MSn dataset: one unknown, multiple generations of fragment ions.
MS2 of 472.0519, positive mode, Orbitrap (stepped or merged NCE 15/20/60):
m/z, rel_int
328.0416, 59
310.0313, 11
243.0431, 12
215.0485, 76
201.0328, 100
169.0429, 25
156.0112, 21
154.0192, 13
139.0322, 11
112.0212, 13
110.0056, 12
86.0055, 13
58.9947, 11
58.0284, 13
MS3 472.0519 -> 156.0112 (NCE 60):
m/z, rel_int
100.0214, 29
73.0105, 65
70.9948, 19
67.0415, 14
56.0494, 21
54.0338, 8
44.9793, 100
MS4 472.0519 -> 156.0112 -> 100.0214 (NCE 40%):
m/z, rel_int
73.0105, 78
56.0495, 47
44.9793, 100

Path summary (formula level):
C15H18N7O5S3+ -(C9H12N6O3S2)-> C6H6NO2S+ -(C2O2)-> C4H6NS+
Question: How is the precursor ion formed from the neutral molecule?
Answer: [M+H]+
Question: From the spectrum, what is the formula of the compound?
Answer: C15H17N7O5S3
Question: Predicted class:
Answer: Organic acids and derivatives > Carboxylic acids and derivatives > Amino acids, peptides, and analogues
Question: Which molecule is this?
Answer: cefmetazole
Question: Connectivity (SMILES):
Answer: C1(CSc2nnnn2C)=C(C(=O)O)N2C(=O)C(NC(=O)CSCC#N)(OC)C2SC1
